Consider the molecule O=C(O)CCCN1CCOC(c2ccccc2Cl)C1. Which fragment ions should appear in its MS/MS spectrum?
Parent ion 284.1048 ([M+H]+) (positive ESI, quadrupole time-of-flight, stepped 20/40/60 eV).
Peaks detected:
- tall: 284.105 [C14H19ClNO3+]
- medium: 87.044 [C4H7O2+] / 103.054 [C8H7+] / 118.065 [C8H8N+] / 119.073 [C8H9N+] / 125.015 [C7H6Cl+] / 130.065 [C9H8N+] / 144.081 [C10H10N+] / 154.042 [C8H9ClN+] / 166.042 [C9H9ClN+] / 198.069 [C10H13ClNO+]
CCS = 161.8
